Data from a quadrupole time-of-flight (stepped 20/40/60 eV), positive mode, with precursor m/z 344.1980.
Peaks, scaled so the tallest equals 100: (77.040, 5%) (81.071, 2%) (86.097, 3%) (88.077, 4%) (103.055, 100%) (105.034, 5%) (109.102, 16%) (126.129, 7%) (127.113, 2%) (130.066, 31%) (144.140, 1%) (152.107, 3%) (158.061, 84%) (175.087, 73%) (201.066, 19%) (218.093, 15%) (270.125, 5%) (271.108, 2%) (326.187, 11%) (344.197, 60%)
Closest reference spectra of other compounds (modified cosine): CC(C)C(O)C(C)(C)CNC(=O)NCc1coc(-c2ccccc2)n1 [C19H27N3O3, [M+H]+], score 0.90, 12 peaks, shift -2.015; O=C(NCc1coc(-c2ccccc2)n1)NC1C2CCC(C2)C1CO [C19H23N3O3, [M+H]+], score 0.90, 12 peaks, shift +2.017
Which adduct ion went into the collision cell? [M+H]+
Elemental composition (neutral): C19H25N3O3
Major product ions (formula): 326.187 C19H24N3O2+; 218.093 C11H12N3O2+; 201.066 C11H9N2O2+; 175.087 C10H11N2O+; 158.061 C10H8NO+; 130.066 C9H8N+; 126.129 C8H16N+; 109.102 C8H13+
Double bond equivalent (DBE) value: 9
Output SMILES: CC1(C)CC(NC(=O)NCc2coc(-c3ccccc3)n2)C(C)(C)O1
